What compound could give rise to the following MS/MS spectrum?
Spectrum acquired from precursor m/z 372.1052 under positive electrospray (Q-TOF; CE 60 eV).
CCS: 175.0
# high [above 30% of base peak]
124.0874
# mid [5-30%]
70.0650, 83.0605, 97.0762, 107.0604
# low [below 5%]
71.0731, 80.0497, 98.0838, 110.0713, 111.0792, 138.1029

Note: [M+H]+ assumed; M = 372.1052 - 1.0073 = 371.0979 Da.
The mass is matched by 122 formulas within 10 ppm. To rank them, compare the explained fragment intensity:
C15H13N7O5 +0.3 ppm, 100%
C21H11F2N5 -0.9 ppm, 100%
C15H21N3O4S2 +1.6 ppm, 100%
C16H17N7S2 -2.1 ppm, 100%
C15H21N3O4S2 and C15H13N7O5 tie on the fragments. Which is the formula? C15H21N3O4S2 (+1.6 ppm, RDBE 7).
Here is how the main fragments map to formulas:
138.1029 C7H12N3+, loss of C8H10O4S2
124.0874 C6H10N3+, loss of C9H12O4S2
110.0713 C5H8N3+, loss of C10H14O4S2
107.0604 C6H7N2+, loss of C9H15NO4S2
97.0762 C5H9N2+, loss of C10H13NO4S2
The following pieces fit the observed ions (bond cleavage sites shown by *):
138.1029 *Nc1c(C)nn(CC)c1C
110.0713 *Nc1c(C)nn(*)c1C
97.0762 *c1c(C)nn(*)c1C
Confirmed: CCn1nc(C)c(NS(=O)(=O)c2cc(S(C)(=O)=O)ccc2C)c1C (C15H21N3O4S2).
